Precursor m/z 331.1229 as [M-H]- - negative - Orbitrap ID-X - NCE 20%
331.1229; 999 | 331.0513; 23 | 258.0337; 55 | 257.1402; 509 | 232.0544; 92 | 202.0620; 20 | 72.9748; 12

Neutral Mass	332.1307
Candidate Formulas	C11H21ClN8S (+1.0 ppm), C16H20N4O2S (-1.6 ppm), C14H14F2N8 (-2.3 ppm); 29 CHNOPSFCl formulas within 5 ppm
Formula	C16H20N4O2S
Fragments	258.0337 C12H8N3O2S-, 232.0544 C11H10N3OS-
Smiles	CC(C)(C)NC(=O)CSc1nc(=O)c(-c2ccccc2)c(N)[nH]1
